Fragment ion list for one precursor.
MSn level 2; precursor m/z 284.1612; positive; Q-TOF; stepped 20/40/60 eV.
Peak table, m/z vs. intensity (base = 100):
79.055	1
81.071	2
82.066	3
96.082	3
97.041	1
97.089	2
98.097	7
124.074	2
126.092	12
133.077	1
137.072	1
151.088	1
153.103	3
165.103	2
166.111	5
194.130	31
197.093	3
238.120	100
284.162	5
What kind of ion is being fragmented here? [M+H]+
From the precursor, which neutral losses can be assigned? C2H6O (ethanol) to 238.120
Give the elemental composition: C13H21N3O4
What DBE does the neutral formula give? 5
Candidate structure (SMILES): CCOCC1CCCCN1C(=O)Cn1nc(C)oc1=O
Name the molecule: 3-{2-[2-(ethoxymethyl)piperidin-1-yl]-2-oxoethyl}-5-methyl-2,3-dihydro-1,3,4-oxadiazol-2-one
